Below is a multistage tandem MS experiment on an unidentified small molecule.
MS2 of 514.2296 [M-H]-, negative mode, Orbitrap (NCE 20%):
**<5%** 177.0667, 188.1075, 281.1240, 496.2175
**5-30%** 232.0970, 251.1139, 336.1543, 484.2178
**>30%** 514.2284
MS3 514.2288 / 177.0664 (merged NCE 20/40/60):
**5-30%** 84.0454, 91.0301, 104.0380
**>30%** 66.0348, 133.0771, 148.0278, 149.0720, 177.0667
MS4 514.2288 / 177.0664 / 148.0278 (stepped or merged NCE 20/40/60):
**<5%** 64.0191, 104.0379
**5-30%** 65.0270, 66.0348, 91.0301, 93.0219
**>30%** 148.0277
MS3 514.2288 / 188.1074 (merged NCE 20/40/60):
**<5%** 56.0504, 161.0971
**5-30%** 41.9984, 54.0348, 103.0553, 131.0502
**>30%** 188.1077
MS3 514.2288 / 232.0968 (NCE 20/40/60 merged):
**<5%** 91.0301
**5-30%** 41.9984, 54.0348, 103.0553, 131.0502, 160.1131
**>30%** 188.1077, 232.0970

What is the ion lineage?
C25H32N5O7-, minus C16H23N3O5 gives C9H9N2O2-, minus C2H5 gives C7H4N2O2-
C25H32N5O7-, minus C13H18N4O6 gives C12H14NO-
C25H32N5O7-, minus C12H18N4O4 gives C13H14NO3-
1. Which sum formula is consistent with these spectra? C25H33N5O7
2. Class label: Peptidomimetics / Hybrid peptides
3. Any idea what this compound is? Asterinin D
4. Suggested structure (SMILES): CCC(NC(=O)CC(NC(=O)C(CO)NC(=O)C(CC)NC(=O)c1ccc[nH]1)c1ccccc1)C(=O)O
5. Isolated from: Aster tataricus
